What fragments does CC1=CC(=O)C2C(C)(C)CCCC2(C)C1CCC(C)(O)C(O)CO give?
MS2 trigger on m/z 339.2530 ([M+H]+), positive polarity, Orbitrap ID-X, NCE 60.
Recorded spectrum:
strong (>30%): 145.101 [C11H13+] 135.080 [C9H11O+] 133.101 [C10H13+] 121.101 [C9H13+] 119.085 [C9H11+] 109.101 [C8H13+] 107.085 [C8H11+] 105.069 [C8H9+] 95.085 [C7H11+] 93.069 [C7H9+] 81.069 [C6H9+] 69.069 [C5H9+] 67.054 [C5H7+] 55.054 [C4H7+]
medium (5-30%): 79.054 [C6H7+]
